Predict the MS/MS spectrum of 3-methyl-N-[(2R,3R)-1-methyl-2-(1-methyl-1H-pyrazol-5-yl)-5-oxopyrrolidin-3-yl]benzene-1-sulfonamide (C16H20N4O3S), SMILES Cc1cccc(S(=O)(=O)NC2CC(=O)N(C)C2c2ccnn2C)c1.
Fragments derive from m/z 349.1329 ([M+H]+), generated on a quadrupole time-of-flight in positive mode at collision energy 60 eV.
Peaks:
>30%: 121.0640,119.0611,111.0559,95.0611,91.0551,83.0613
5-30%: 134.0717,109.0765
